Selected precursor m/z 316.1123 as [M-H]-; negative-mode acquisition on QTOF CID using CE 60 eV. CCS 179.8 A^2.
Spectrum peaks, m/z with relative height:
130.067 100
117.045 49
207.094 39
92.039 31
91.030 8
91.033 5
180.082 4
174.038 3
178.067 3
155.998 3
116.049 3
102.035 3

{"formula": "C16H19N3O2S", "name": "6-[({bicyclo[4.2.0]octa-1,3,5-trien-7-yl}methyl)amino]-N,N-dimethylpyridine-3-sulfonamide", "smiles": "CN(C)S(=O)(=O)c1ccc(NCC2Cc3ccccc32)nc1"}
